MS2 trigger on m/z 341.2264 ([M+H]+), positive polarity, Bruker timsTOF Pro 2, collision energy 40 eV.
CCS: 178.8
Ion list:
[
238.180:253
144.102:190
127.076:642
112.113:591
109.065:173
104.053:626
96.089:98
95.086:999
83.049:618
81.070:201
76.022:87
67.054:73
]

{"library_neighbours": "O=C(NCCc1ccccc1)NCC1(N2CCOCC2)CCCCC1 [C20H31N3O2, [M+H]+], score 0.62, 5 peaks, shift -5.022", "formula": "C18H32N2O2S", "precursor_ion": "C18H33N2O2S+", "fragments": "127.076 C7H11O2+; 104.053 C4H10NS+; 95.086 C7H11+", "groups": "amide; tertiary amine; thioether", "smiles": "C(NC(=O)CCC1CCOC1)C1(N2CCSCC2)CCCCC1"}
